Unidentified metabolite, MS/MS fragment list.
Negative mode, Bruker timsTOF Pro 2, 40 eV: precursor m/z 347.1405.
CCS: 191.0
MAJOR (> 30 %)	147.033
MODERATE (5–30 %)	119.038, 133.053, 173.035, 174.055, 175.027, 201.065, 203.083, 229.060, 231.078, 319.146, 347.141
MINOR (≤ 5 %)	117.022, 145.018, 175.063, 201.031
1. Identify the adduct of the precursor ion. [M-H]-
2. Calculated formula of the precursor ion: C21H19N2O3-
3. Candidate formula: C21H20N2O3
4. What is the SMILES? O=C1COc2ccc(C(=O)N(C3CC3)C3CCc4ccccc43)cc2N1
